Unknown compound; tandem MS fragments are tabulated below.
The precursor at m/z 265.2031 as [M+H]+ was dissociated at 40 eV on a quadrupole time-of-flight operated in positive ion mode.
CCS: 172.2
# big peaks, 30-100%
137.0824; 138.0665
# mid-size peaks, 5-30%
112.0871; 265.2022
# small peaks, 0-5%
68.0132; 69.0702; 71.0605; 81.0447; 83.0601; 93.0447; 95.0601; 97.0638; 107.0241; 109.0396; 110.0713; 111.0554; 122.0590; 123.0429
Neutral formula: C14H24N4O. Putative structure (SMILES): Cc1nn(C)c(N)c1C(=O)NCC1CCCC1(C)C. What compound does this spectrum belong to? 5-amino-N-[(2,2-dimethylcyclopentyl)methyl]-1,3-dimethyl-1H-pyrazole-4-carboxamide.
